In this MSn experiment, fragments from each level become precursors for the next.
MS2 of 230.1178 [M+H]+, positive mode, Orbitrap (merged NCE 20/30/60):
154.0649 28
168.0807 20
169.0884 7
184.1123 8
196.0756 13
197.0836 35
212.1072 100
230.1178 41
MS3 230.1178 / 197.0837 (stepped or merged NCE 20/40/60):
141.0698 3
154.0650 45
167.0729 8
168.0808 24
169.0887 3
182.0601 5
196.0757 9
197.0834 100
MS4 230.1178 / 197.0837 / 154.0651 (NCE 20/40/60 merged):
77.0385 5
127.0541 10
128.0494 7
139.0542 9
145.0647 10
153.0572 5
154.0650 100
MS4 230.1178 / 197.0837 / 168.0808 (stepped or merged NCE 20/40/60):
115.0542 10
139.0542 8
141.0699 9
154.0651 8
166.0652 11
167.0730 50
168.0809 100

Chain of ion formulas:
C14H16NO2+, minus CH5O gives C13H11NO+, minus C2H3O gives C11H8N+
C14H16NO2+, minus CH5O gives C13H11NO+, minus CHO gives C12H10N+
{"formula": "C14H15NO2", "smiles": "Cc1ccc(-n2c(C)ccc2C)c(C(=O)O)c1"}
